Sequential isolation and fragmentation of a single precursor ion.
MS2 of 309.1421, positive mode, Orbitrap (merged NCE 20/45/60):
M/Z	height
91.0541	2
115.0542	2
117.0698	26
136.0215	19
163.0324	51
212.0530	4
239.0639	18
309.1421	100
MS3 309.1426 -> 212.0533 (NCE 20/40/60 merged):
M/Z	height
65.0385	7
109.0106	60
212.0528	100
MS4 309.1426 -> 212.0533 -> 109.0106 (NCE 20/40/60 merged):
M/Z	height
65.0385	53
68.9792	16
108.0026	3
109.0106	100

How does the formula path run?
C19H21N2S+ -(C6H11N)-> C13H10NS+ -(C7H5N)-> C6H5S+
Q: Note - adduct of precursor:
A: [M+H]+
Q: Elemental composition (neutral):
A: C19H20N2S
Q: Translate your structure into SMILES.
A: CC(C)C1CN2C(=NC1c1ccccc1)Sc1ccccc12
